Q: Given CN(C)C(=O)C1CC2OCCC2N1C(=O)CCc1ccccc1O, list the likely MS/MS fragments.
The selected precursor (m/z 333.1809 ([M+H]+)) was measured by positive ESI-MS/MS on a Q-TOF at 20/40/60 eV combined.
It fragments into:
77.0400:3 "C6H5+"
94.0657:21 "C6H8N+"
107.0499:13 "C7H7O+"
112.0766:100 "C6H10NO+"
121.0656:11 "C8H9O+"
185.1294:40 "C9H17N2O2+"
242.1217:5
260.1295:14 "C15H18NO3+"
315.1716:23 "C18H23N2O3+"
CCS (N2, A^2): 169.9
